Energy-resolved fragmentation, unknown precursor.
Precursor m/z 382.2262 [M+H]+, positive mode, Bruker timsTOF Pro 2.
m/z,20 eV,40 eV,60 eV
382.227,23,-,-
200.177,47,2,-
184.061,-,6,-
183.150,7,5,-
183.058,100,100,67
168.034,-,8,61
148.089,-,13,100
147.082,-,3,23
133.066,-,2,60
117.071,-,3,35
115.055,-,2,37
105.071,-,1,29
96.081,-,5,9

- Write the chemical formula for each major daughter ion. 200.177 C10H22N3O+; 183.058 C10H12ClO+; 147.082 C10H11O+; 133.066 C9H9O+; 117.071 C9H9+; 115.055 C9H7+; 105.071 C8H9+
- Give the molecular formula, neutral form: C20H32ClN3O2
- Enter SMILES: CCCNC(=O)CN1CCC(NC(C)c2cc(C)c(OC)c(Cl)c2)CC1
